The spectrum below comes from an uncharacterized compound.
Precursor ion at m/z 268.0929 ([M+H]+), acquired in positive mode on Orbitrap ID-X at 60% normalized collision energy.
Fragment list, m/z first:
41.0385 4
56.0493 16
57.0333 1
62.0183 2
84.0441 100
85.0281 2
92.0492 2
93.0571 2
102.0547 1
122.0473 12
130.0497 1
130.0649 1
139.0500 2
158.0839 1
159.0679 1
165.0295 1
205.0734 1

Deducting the [M+H]+ adduct from the precursor gives 268.0929 - 1.0073 = 267.0856 Da.
10 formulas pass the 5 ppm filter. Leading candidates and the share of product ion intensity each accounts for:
C11H13N3O5 +0.4 ppm, 99%
C10H19FNO2PS -0.7 ppm, 88%
C9H15F2N3O2S +1.2 ppm, 98%
C12H9N7O -4.6 ppm, 94%
Tie-break: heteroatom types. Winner C11H13N3O5 (+0.4 ppm, RDBE 7); runner-up C9H15F2N3O2S needs more element kinds.
Going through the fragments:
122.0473 C6H6N2O+, loss of C5H8NO4
84.0441 C4H6NO+, loss of C7H8N2O4
56.0493 C3H6N+, loss of C8H8N2O5
41.0385 C3H5+, loss of C8H9N3O5
So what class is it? Carboxylic acids and derivatives / Amino acids, peptides, and analogues
Identified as c1cc(NC(=O)CCC(N)C(=O)O)ccc1[N+](=O)[O-] (molecular formula C11H13N3O5).
